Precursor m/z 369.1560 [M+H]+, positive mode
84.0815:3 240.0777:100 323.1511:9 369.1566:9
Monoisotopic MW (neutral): 368.1485. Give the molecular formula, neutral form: C19H20N4O4. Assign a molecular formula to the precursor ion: C19H21N4O4+. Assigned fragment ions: 323.1511 C18H19N4O2+, 240.0777 C13H10N3O2+. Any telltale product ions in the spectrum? 84.0815 = tetrahydropyridinium (piperidine type). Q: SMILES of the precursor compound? Cc1nccc(C(=O)Nc2cccc(C(=O)N3CCCCC3C(=O)O)c2)n1. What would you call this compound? 1-[3-(2-methylpyrimidine-4-amido)benzoyl]piperidine-2-carboxylic acid. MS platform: Bruker timsTOF Pro 2. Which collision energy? 20 eV. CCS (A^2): 193.3.
